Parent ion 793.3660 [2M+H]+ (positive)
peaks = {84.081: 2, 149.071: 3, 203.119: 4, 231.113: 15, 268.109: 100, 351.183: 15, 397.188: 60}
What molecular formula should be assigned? C21H24N4O4
Exercise: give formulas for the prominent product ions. 351.183 C20H23N4O2+; 268.109 C15H14N3O2+; 231.113 C13H15N2O2+
Give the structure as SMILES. Cn1nc(C(=O)Nc2cccc(C(=O)N3CCCCC3C(=O)O)c2)cc1C1CC1
Instrument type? Bruker timsTOF Pro 2
Collision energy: 40 eV
Collision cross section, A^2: 283.8
